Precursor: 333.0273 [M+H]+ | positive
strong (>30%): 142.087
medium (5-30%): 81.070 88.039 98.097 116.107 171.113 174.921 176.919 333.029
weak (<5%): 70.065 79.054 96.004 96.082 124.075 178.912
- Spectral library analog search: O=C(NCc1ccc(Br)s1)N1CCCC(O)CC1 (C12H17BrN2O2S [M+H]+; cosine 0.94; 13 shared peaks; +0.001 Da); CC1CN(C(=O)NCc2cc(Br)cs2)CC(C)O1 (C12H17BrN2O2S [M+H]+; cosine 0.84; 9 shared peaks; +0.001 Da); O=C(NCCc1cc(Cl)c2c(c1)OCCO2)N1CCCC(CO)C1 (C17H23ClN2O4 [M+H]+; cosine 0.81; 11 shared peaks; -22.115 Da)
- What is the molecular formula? C12H17BrN2O2S
- Which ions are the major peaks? 174.921 C5H4BrS+; 171.113 C8H15N2O2+; 142.087 C7H12NO2+; 116.107 C6H14NO+; 98.097 C6H12N+; 96.004 C5H4S+; 81.070 C6H9+; 79.054 C6H7+
- What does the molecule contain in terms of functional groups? alcohol; urea; piperidine; thiophene; aryl bromide
- SMILES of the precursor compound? O=C(NCc1sccc1Br)N1CCCC(CO)C1
- What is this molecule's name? N-[(3-bromothiophen-2-yl)methyl]-3-(hydroxymethyl)piperidine-1-carboxamide
- Which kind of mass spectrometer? Bruker timsTOF Pro 2
- CE: 20/40/60 eV combined
- Collision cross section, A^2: 162.1
